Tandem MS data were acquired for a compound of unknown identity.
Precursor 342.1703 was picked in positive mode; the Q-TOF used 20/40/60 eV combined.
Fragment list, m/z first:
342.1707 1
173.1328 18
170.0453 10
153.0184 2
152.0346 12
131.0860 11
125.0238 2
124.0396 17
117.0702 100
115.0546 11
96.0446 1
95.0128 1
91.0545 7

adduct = [M+H]+
formula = C20H23NO4
smiles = CC(C)C1CCc2ccccc2C1NC(=O)c1ccoc1CC(=O)O
